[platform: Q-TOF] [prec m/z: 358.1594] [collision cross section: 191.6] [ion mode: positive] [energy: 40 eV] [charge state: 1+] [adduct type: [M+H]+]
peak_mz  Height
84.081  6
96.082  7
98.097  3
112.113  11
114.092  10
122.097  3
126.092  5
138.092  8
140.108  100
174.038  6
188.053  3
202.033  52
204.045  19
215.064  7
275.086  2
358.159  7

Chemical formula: C19H23N3O2S
Elucidated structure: Cc1ccc(-c2nc(C(=O)NCC3CN4CCCC4CO3)cs2)cc1
